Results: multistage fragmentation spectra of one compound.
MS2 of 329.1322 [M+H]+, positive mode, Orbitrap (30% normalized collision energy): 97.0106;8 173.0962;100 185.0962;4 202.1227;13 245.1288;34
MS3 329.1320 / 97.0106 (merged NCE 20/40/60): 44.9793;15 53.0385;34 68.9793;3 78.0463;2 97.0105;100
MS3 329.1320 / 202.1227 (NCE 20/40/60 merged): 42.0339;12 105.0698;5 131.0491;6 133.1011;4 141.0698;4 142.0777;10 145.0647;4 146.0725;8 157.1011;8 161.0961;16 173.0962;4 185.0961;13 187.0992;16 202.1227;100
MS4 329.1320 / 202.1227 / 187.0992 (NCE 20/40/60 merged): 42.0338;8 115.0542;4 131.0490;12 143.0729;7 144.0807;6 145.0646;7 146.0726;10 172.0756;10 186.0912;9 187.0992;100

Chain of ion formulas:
C18H21N2O2S+, minus C13H16N2O2 gives C5H5S+
C18H21N2O2S+, minus C5H5NOS gives C13H16NO+, minus CH3 gives C12H13NO+
{"formula": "C18H20N2O2S", "smiles": "Cc1cc2c(cc1C)C1CC(C)(O2)N(Cc2cccs2)C(=O)N1"}
